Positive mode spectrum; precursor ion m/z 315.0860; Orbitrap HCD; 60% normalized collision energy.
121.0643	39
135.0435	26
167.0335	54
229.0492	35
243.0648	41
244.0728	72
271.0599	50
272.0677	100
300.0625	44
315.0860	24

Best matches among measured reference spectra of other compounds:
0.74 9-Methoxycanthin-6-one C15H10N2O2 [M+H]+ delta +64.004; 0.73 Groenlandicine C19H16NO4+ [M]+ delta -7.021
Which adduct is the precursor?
[M+H]+
Which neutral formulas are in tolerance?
C9H15F5O6 (-0.5 ppm), C17H14O6 (-1.0 ppm), C9H17F2N4O2PS (+3.0 ppm); 36 CHNOPSFCl formulas within 5 ppm
Chemical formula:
C17H14O6
Parent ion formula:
C17H15O6+
RDBE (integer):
11
Molecular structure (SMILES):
COc1ccc(-c2oc3cc(OC)cc(O)c3c(=O)c2O)cc1
Which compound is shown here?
Kaempferol-7,4'-dimethyl ether
